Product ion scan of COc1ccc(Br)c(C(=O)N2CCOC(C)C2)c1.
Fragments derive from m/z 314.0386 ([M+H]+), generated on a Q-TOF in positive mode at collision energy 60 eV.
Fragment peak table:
strong (>30%): 78.0468 [C6H6+] 154.9495 [C6H4Br+] 169.9365 [C6H3BrO+]
medium (5-30%): 76.0309 [C6H4+] 77.0389 [C6H5+] 141.9418 [C5H3Br+] 184.9596 [C7H6BrO+] 212.9548 [C8H6BrO2+]
